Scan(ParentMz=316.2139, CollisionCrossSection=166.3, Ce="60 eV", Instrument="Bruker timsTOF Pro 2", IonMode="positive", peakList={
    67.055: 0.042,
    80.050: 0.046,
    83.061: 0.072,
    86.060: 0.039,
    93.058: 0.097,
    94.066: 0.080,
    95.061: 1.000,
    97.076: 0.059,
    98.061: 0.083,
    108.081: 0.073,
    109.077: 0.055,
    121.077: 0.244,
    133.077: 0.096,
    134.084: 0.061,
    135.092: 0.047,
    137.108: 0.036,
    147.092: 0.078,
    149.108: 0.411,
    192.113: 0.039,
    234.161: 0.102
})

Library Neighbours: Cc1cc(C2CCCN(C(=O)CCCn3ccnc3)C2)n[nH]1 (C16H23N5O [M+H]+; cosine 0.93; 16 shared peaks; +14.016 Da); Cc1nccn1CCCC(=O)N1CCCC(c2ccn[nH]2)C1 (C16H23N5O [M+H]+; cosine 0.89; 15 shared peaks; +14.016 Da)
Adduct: [M+H]+
Formula: C17H25N5O
Precursor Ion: C17H26N5O+
Rdbe: 8
Groups: amide; piperidine; imidazole; pyrazole
Smiles: Cc1cc(C2CCCN(C(=O)CCCn3ccnc3C)C2)n[nH]1
Name: 4-(2-methyl-1H-imidazol-1-yl)-1-[3-(5-methyl-1H-pyrazol-3-yl)piperidin-1-yl]butan-1-one
